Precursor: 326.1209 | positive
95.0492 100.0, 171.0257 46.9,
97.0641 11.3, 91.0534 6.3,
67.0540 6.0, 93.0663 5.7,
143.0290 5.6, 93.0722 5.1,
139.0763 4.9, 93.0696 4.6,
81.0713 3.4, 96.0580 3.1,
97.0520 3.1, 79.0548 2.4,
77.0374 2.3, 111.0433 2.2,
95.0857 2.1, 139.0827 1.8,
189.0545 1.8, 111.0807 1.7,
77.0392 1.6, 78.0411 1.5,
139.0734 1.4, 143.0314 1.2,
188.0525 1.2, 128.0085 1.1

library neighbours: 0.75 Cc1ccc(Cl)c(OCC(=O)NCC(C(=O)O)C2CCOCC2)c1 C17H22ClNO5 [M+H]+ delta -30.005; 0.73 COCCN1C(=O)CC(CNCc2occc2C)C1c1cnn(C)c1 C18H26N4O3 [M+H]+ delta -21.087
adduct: [M+H-H2O]+
formula: C16H19F2NO5
fragments: 171.0257 C8H5F2O2+; 97.0641 C6H9O+; 96.0580 C6H8O+; 95.0492 C6H7O+; 93.0696 C7H9+; 91.0534 C7H7+; 81.0713 C6H9+; 67.0540 C5H7+
smiles: COc1ccc(F)c(C(=O)NCC(C(=O)O)C2CCOCC2)c1F
instrument: Bruker timsTOF Pro 2
collision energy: 40 eV
ccs: 171.0
